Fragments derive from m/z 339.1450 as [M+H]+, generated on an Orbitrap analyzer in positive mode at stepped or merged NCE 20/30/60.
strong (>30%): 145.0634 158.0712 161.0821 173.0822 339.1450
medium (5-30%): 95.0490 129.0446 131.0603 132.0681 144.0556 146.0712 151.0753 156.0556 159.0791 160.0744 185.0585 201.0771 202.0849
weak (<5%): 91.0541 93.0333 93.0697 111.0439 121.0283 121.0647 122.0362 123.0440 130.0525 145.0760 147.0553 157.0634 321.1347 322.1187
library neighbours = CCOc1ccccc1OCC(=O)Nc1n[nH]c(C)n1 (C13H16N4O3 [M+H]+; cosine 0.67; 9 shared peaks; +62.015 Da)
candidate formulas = C18H18N4O3 (-0.5 ppm), C18H26O2S2 (+0.9 ppm), C15H19FN4O4 (-3.9 ppm); 27 CHNOPSFCl formulas within 5 ppm
formula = C18H18N4O3
precursor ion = C18H19N4O3+
fragments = 201.0771 C10H9N4O+; 173.0822 C9H9N4+; 161.0821 C8H9N4+; 160.0744 C8H8N4+; 159.0791 C9H9N3+; 158.0712 C9H8N3+; 145.0634 C8H7N3+; 129.0446 C8H5N2+
rdbe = 12
smiles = c1cccc(OCC(=O)NN=C2N=C(N)c3ccccc32)c1OCC
